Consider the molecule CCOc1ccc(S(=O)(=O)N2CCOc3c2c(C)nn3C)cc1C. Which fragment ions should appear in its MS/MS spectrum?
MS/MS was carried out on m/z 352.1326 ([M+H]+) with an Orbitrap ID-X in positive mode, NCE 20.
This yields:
Medium: m/z 55.0416 112.0630 152.0817
Tall: m/z 153.0895 352.1320
